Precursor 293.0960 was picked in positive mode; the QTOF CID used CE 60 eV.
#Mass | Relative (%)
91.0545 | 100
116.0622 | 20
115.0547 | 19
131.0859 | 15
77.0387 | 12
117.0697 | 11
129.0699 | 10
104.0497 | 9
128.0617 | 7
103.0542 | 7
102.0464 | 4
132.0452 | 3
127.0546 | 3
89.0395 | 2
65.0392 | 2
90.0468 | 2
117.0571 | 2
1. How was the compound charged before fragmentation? [M+H]+
2. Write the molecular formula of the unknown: C14H16N2O3S
3. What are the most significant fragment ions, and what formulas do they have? 131.0859 C10H11+, 129.0699 C10H9+, 117.0697 C9H9+, 116.0622 C9H8+, 115.0547 C9H7+, 103.0542 C8H7+, 91.0545 C7H7+, 77.0387 C6H5+
4. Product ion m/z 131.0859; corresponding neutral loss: C4H6N2O3S
5. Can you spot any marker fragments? 91.0545 = benzyl/tropylium, 77.0387 = phenyl
6. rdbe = 8
7. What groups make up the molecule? sulfone; benzene ring
8. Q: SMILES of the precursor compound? CS(=O)(=O)Cc1noc(C(c2ccccc2)C2CC2)n1
9. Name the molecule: 5-[cyclopropyl(phenyl)methyl]-3-(methanesulfonylmethyl)-1,2,4-oxadiazole
